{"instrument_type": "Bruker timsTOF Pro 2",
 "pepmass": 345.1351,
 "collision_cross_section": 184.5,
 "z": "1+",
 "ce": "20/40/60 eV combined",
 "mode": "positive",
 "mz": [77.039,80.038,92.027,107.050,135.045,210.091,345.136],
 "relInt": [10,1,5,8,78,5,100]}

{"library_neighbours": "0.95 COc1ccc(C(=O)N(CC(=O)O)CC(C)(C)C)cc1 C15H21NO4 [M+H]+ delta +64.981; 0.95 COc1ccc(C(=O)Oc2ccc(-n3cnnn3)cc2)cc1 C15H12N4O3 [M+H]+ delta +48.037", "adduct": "[M+H]+", "formula": "C20H16N4O2", "smiles": "COc1ccc(C(=O)Nc2c(-c3ccccc3)nc3ncccn23)cc1"}
